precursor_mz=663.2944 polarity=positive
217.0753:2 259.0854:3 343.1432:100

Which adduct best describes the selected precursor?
[2M+Na]+
Mass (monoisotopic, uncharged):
320.1536
What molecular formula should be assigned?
C17H21FN2O3
Composition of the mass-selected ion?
C34H42F2N4NaO6+
What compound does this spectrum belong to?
N-[1-(2-fluorophenyl)-2-oxopyrrolidin-3-yl]-2-(1-hydroxycyclopentyl)acetamide
In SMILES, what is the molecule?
O=C(CC1(O)CCCC1)NC1CCN(c2ccccc2F)C1=O
Instrument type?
Bruker timsTOF Pro 2
Which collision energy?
stepped 20/40/60 eV
CCS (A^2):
243.3
